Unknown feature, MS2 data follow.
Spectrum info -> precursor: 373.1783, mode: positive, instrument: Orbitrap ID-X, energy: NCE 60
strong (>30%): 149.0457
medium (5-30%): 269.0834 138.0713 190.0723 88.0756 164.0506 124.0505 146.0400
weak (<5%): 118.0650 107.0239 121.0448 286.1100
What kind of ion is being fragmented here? [M+H]+
Uncharged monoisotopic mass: 372.1710
What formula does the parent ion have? C18H22FN6O2+
What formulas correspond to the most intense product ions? 269.0834 C14H10FN4O+; 149.0457 C6H5N4O+; 138.0713 C8H9FN+
Looking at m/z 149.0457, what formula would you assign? C6H5N4O+
For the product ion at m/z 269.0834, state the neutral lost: C4H12N2O
What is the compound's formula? C18H21FN6O2
Total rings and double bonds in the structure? 11
Which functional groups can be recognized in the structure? tertiary amine; aniline nitrogen; benzene ring; morpholine; pyrazole; pyrimidine; aryl fluoride
Elucidated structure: Cn1ncc2c(=O)[nH]c(NCC(c3ccc(F)cc3)N3CCOCC3)nc21
